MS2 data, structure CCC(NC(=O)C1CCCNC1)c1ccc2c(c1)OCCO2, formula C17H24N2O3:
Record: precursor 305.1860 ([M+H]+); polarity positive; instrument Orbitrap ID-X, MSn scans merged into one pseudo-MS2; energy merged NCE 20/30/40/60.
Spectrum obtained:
<peaks>
(51.0229,367) = C4H3+
(52.0308,106) = C4H4+
(77.0386,270) = C6H5+
(95.0492,128) = C6H7O+
(123.0441,162) = C7H7O2+
(136.0519,157) = C8H8O2+
(149.0597,999) = C9H9O2+
(177.0911,379) = C11H13O2+
</peaks>
